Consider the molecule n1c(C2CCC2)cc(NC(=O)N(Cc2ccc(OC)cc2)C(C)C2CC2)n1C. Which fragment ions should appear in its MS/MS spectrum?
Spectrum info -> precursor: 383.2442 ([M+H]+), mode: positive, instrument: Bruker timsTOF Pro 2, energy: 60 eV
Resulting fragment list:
77.039 ... 4 <C6H5+>; 78.046 ... 3 <C6H6+>; 91.055 ... 4 <C7H7+>; 121.065 ... 66 <C8H9O+>; 124.087 ... 9 <C6H10N3+>; 150.067 ... 100 <C7H8N3O+>; 178.098 ... 10 <C9H12N3O+>
